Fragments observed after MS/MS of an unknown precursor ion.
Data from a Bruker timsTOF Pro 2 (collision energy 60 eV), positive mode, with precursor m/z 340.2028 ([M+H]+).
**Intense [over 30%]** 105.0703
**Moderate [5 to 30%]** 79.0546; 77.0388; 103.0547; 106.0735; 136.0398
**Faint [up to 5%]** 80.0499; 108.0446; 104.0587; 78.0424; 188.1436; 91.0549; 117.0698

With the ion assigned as [M+H]+, the free molecule has mass 340.2028 - 1.0073 = 339.1955.
With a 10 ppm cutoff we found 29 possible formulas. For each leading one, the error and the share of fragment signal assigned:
C17H26FN3O3 -0.9 ppm, 94%
C18H30NO3P -2.4 ppm, 92%
C20H25N3O2 +2.5 ppm, 94%
C17H29N3O2S -7.4 ppm, 94%
Coverage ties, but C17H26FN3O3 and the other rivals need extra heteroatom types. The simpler C20H25N3O2 is right (+2.5 ppm; RDBE 10).
Taking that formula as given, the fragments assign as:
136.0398 C7H6NO2+, loss of C13H20N2
105.0703 C8H9+, loss of C12H17N3O2
103.0547 C8H7+, loss of C12H19N3O2
79.0546 C6H7+, loss of C14H19N3O2
77.0388 C6H5+, loss of C14H21N3O2; phenyl
Which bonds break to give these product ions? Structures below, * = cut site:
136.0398 *C(=O)c1ccn(C)c(=O)c1
105.0703 *CCc1ccccc1
103.0547 *CCc1ccccc1
79.0546 *c1ccccc1
The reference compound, C(=O)(NC1CCN(CCc2ccccc2)CC1)c1ccn(C)c(=O)c1, has the formula C20H25N3O2.
